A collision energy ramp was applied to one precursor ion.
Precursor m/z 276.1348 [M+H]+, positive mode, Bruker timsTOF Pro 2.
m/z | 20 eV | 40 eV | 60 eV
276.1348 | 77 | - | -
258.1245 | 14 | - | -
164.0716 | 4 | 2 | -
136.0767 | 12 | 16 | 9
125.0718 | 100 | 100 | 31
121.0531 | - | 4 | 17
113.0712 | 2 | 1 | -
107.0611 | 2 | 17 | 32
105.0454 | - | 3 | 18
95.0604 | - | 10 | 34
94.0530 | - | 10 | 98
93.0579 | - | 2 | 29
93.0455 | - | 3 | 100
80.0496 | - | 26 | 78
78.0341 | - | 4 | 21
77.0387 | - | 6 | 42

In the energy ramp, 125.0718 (C6H9N2O+) starts as the base peak and 93.0455 (C5H5N2+) ends as it.
FRAGMENTS	258.1245 C14H16N3O2+; 136.0767 C8H10NO+; 125.0718 C6H9N2O+; 121.0531 C7H7NO+; 107.0611 C6H7N2+; 105.0454 C6H5N2+; 95.0604 C5H7N2+; 94.0530 C5H6N2+
FORMULA	C14H17N3O3
SMILES	n1(CC(=O)Nc2ccc(OC)cc2)cc(CCO)cn1
